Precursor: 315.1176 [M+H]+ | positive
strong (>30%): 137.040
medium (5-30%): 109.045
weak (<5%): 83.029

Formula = C14H19FN2O3S
Fragments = 137.040 C8H6FO+; 109.045 C7H6F+
Groups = amide, sulfonamide, benzene ring, piperidine, aryl fluoride
Smiles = Cc1ccc(F)c(C(=O)N2CCCC(CS(N)(=O)=O)C2)c1
Name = [1-(2-fluoro-5-methylbenzoyl)piperidin-3-yl]methanesulfonamide
Instrument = Bruker timsTOF Pro 2
Collision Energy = 40 eV
Ccs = 166.0
